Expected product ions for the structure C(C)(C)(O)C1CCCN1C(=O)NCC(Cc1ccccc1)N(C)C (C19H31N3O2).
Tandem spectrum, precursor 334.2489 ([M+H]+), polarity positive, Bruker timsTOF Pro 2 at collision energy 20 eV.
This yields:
(112.112,4)(C7H14N+) (130.123,43)(C7H16NO+) (205.134,100)(C12H17N2O+) (289.191,19)(C17H25N2O2+) (316.238,3)(C19H30N3O+) (334.250,80)(C19H32N3O2+)
